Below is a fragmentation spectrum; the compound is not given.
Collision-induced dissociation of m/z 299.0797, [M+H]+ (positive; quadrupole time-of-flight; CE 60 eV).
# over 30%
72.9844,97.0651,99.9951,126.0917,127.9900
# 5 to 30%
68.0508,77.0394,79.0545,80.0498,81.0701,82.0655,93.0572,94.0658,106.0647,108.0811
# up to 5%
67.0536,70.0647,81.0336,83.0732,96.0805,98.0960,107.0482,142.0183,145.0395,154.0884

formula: C13H15ClN2O4
smiles: O=C(c1cc(Cl)c[nH]1)N1CC2COCCC2(C(=O)O)C1
